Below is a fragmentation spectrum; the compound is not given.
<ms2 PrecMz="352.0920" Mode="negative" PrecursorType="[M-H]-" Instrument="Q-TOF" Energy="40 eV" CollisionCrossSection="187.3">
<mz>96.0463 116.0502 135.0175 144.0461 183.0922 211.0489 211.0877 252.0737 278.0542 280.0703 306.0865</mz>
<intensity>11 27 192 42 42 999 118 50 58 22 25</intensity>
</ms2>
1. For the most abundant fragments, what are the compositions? 278.0542 C13H7F3N3O-, 252.0737 C12H9F3N3-, 211.0877 C13H11N2O-, 211.0489 C10H6F3N2-, 135.0175 C4H2F3N2-
2. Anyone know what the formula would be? C16H14F3N3O3
3. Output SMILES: O=C(O)C1CCCN1C(=O)c1ccc(-n2ccc(C(F)(F)F)n2)cc1
